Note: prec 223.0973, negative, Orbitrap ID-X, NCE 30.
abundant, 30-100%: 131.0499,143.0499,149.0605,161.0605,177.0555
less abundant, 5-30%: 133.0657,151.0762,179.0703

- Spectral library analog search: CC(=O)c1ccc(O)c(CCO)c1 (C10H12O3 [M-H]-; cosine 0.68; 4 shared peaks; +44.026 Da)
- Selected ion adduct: [M-H]-
- Candidate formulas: C10H18F2OS (-0.3 ppm), C12H16O4 (-1.3 ppm), C7H17ClN4O2 (+2.6 ppm); 5 CHNOPSFCl formulas within 5 ppm
- What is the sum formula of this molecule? C12H16O4
- Note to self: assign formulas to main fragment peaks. 179.0703 C10H11O3-; 177.0555 C10H9O3-; 161.0605 C10H9O2-; 151.0762 C9H11O2-; 149.0605 C9H9O2-; 143.0499 C10H7O-; 133.0657 C9H9O-; 131.0499 C9H7O-
- What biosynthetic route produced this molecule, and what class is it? Polyketides; Aromatic polyketides
- Structural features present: phenol, alcohol, benzene ring
- Compound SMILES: CC(O)C(O)C=Cc1cccc(O)c1CO
- Name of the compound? Sordariol
- Which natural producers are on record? Sordaria macrospora
